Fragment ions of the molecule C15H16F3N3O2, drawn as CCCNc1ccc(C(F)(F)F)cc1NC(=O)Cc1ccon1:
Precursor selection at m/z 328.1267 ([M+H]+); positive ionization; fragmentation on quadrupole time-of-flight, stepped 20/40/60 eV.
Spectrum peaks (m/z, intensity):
82.0290 160 C4H4NO+
108.0686 38
110.0238 725 C5H4NO2+
157.0577 38 C7H7F2N2+
160.0374 71 C7H5F3N+
176.0562 169 C7H7F3N2+
177.0639 323 C7H8F3N2+
183.0369 43 C8H5F2N2O+
199.0488 216 C9H6F3N2+
199.1049 40
200.0557 108 C9H7F3N2+
213.0643 63 C10H8F3N2+
219.1112 693 C10H14F3N2+
225.0843 55
238.0593 42 C11H7F3N3+
245.0905 52 C11H12F3N2O+
268.0704 231 C12H9F3N3O+
308.1208 245 C15H16F2N3O2+
310.1174 999 C15H15F3N3O+
328.1279 521 C15H17F3N3O2+
CCS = 172.6
